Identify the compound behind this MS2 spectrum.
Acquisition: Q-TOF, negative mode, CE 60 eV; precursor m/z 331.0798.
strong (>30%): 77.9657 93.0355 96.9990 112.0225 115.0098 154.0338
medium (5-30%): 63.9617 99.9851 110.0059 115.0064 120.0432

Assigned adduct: [M-H]-. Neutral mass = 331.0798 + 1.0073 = 332.0871 Da.
Tolerance 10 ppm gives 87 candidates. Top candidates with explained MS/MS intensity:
C12H18FN4O2PS -0.4 ppm, 100%
C11H14F2N6O2S +1.1 ppm, 100%
C13H20N2O4S2 +1.9 ppm, 100%
C8H15F3N6O3S -2.3 ppm, 100%
C9H19F2N4O3PS -3.8 ppm, 100%
Tie-break: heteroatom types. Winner C13H20N2O4S2 (+1.9 ppm, RDBE 5); runner-up C11H14F2N6O2S needs more element kinds.
Annotated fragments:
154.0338 C7H8NOS-, loss of C6H11NO3S
115.0098 C4H5NOS-, loss of C9H14NO3S
112.0225 C5H6NS-, loss of C8H13NO4S
110.0059 C5H4NS-, loss of C8H15NO4S
99.9851 C3H2NOS-, loss of C10H17NO3S
77.9657 NO2S-, loss of C13H19NO2S
63.9617 O2S-, loss of C13H19N2O2S
Everything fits CC(=O)NCc1ccc(S(=O)(=O)NC(C)C2CCCO2)s1, a C13H20N2O4S2 molecule.
